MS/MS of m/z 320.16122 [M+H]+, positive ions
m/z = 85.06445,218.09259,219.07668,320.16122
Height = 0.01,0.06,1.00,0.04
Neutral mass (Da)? 319.1532. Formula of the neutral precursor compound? C16H21N3O4. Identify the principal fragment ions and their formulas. 219.07668 C11H11N2O3+; 218.09259 C11H12N3O2+. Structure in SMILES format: COc1ccc(C(=O)NC2(C)CCOC2)cc1N1CCNC1=O. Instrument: Orbitrap ID-X. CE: NCE 30.
